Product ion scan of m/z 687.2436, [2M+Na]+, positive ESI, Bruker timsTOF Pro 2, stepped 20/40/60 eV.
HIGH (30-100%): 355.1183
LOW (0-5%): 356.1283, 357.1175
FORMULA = C16H17FN4O3
